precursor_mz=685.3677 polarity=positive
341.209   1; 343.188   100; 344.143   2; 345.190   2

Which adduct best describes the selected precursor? [2M+H]+. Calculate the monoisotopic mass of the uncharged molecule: 342.1804. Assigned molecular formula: C17H22N6O2. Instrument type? Bruker timsTOF Pro 2. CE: 20 eV. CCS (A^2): 250.5.
